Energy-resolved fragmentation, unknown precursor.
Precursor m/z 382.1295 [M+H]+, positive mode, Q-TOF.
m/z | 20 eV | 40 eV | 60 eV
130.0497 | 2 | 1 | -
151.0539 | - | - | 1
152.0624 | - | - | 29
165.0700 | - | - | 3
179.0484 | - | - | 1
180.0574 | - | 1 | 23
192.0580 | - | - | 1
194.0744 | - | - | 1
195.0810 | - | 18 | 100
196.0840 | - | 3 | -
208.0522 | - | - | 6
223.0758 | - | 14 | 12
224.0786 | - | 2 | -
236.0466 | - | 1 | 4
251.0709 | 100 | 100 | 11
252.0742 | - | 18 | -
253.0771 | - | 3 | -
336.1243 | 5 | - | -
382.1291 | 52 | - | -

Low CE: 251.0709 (C16H11O3+) most intense. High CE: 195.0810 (C14H11O+) most intense.
Fragments: 251.0709 C16H11O3+; 223.0758 C15H11O2+; 195.0810 C14H11O+; 180.0574 C13H8O+
Formula: C21H19NO6
Smiles: COc1ccc2c(-c3ccccc3)c(C(=O)N3CCOC(C(=O)O)C3)oc2c1
Name: 4-(6-methoxy-3-phenyl-1-benzofuran-2-carbonyl)morpholine-2-carboxylic acid
